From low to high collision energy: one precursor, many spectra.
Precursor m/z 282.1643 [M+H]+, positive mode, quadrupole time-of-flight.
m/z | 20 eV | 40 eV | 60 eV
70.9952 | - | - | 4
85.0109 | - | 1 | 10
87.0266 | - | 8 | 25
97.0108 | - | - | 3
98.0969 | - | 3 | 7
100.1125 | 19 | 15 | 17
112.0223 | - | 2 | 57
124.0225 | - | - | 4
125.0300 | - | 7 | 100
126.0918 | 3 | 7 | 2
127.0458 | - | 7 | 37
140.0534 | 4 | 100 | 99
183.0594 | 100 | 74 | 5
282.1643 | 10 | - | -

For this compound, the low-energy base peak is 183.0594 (C8H11N2OS+) and the high-energy base peak is 125.0300 (C6H7NS+).
Q: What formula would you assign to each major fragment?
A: 183.0594 C8H11N2OS+, 140.0534 C7H10NS+, 127.0458 C6H9NS+, 125.0300 C6H7NS+, 112.0223 C5H6NS+, 100.1125 C6H14N+
Q: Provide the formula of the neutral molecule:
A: C14H23N3OS
Q: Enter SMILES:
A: CCc1cnc(CCNC(=O)N2CCCCCC2)s1
Q: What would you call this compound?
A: N-[2-(5-ethyl-1,3-thiazol-2-yl)ethyl]azepane-1-carboxamide
